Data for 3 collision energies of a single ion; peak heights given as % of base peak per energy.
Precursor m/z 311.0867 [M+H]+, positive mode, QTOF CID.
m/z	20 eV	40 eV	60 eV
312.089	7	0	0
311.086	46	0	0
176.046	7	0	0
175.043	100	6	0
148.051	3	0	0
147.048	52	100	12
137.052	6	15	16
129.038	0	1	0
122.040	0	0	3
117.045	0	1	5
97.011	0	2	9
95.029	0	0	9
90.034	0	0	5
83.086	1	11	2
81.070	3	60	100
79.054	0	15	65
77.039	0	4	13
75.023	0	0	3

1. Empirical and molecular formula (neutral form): C14H15FN2O3S
2. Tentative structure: O=S1(=O)CCCC(Cc2nc(-c3ccccc3F)no2)C1
